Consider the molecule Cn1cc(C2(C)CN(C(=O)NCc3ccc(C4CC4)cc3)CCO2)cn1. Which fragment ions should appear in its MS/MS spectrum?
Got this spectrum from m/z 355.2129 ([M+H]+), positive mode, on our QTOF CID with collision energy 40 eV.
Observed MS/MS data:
DOMINANT, over 30%: 131.086 [C10H11+]. INTERMEDIATE, 5 to 30%: 91.055 [C7H7+] 100.076 [C5H10NO+] 116.062 [C9H8+] 129.071 [C10H9+] 137.095 182.129 [C9H16N3O+]. MINOR, up to 5%: 115.055 [C9H7+] 121.076 [C7H9N2+] 139.087 [C7H11N2O+].
